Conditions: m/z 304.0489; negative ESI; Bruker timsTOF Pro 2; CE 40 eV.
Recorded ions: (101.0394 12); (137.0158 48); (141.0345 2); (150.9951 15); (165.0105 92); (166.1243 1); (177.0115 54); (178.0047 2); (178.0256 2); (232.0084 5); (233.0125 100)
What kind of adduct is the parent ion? [M-H]-
Computed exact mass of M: 305.0567
Peak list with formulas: 177.0115 C10H6ClO-; 165.0105 C9H6ClO-; 150.9951 C8H4ClO-; 137.0158 C8H6Cl-; 101.0394 C8H5-
Fragment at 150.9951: C8H4ClO-
Precursor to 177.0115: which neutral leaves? C4H5N3O2
Assigned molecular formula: C14H12ClN3O3
Please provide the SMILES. CCc1nonc1NC(=O)c1oc2ccc(Cl)cc2c1C
